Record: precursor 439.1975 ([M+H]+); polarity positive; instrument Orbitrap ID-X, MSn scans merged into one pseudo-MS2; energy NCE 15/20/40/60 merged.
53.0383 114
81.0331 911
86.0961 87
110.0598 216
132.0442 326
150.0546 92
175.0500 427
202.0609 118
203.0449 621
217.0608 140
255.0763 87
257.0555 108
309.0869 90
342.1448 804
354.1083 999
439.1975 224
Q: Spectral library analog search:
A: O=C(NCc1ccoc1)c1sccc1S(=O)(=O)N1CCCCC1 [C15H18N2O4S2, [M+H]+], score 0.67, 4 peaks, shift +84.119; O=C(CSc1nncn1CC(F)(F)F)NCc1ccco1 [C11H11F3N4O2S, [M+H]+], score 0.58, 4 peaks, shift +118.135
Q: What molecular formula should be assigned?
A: C23H26N4O5
Q: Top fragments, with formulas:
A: 354.1083 C18H16N3O5+; 342.1448 C18H20N3O4+; 81.0331 C5H5O+
Q: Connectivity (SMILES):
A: c1(=O)c2ccccc2n(CC(=O)NC2CCCC2)c(=O)n1CCC(=O)NCc1ccco1
